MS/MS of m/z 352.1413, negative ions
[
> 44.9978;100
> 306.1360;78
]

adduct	[M+HCOO]-
neutral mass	307.1433
formula	C17H17N5O
neutral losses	CH2O2 (formic acid from the adduct) to 306.1360
groups	amide, aniline nitrogen, benzene ring, pyrimidine
smiles	O=C(NCCn1cccc1)c1cccc(Nc2ncccn2)c1
instrument	Orbitrap ID-X
collision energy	NCE 15
